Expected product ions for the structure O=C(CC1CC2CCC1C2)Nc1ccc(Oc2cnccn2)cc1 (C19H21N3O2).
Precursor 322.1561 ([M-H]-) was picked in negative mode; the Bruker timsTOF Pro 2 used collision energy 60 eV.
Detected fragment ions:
ProductMz	height
134.024	999
106.030	200
107.038	115
78.035	114
95.025	91
Ion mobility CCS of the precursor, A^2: 189.1
